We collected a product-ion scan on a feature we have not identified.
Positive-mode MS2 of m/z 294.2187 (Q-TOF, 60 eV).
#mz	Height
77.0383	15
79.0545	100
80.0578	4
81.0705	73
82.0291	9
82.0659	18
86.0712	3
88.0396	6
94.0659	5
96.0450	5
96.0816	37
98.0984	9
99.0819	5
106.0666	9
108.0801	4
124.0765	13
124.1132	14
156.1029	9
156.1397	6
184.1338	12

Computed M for [M+H]+: 294.2187 - 1.0073 = 293.2114
Entry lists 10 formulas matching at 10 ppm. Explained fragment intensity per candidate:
C9H27N9S +1.4 ppm, 48%
C16H27N3O2 +3.7 ppm, 98%
C11H25F2N7 -8.6 ppm, 49%
C9H24FN9O +9.0 ppm, 54%
C21H27N -10.0 ppm, 79%
Since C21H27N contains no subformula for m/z 124.0765, and C16H27N3O2 yields C7H10NO+, the latter is preferred.
The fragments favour C16H27N3O2 (+3.7 ppm; RDBE 5).
Given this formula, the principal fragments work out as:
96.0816 C6H10N+, loss of C10H18N2O2
82.0659 C5H8N+, loss of C11H20N2O2
81.0705 C6H9+, loss of C10H19N3O2
79.0545 C6H7+, loss of C10H21N3O2
77.0383 C6H5+, loss of C10H23N3O2
Candidate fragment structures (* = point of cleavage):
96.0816 *CC1CCN(*)CC1
82.0659 *C1CCN(*)CC1
So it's COCC1CCN(C(=O)CCn2ccnc2C(C)C)CC1, which fits C16H27N3O2.
